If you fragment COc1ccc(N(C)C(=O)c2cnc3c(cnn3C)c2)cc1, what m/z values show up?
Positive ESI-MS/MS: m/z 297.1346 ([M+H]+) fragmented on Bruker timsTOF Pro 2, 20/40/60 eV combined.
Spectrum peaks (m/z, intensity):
strong (>30%): 160.0516 [C8H6N3O+] 297.1353 [C16H17N4O2+]
medium (5-30%): 132.0565 [C7H6N3+] 133.0637 136.0763 [C8H10NO+] 162.0671 [C8H8N3O+] 265.1087 [C15H13N4O+] 267.0876 [C14H11N4O2+]
weak (<5%): 78.0342 105.0456 107.0609 239.0927 [C13H11N4O+]
CCS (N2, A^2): 169.9
